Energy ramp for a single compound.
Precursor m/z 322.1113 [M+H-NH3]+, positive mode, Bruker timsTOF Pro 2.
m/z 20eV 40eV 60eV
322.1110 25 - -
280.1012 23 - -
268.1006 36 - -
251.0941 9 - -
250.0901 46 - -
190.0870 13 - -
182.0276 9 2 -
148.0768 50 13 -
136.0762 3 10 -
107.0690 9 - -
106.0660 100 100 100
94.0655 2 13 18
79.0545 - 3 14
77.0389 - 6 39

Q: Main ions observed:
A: 280.1012 C14H18NO3S+, 268.1006 C13H18NO3S+, 250.0901 C13H16NO2S+, 190.0870 C11H12NO2+, 148.0768 C9H10NO+, 106.0660 C7H8N+, 94.0655 C6H8N+, 79.0545 C6H7+
Q: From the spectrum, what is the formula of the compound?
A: C16H22N2O4S
Q: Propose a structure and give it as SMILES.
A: NC(=O)CCN(C(=O)CS(=O)(=O)C1CCCC1)c1ccccc1
